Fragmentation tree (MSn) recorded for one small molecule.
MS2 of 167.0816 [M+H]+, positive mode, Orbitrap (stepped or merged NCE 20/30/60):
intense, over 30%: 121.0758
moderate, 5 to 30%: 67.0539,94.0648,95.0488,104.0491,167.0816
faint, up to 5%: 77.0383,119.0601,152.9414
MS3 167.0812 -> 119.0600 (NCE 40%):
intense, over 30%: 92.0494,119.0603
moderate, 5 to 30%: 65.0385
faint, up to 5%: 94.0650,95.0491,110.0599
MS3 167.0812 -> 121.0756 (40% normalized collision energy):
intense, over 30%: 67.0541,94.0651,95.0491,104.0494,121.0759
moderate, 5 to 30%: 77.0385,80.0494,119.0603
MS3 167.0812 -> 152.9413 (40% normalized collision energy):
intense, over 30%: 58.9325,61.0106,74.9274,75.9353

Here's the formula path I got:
C8H11N2O2+ -(CH4O2)-> C7H7N2+
C8H11N2O2+ -(CH2O2)-> C7H9N2+
What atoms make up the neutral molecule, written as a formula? C8H10N2O2. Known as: 4,5,6,7-Tetrahydro-1H-benzo[d]imidazole-7-carboxylic acid. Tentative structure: O=C(O)C1CCCc2[nH]cnc21.
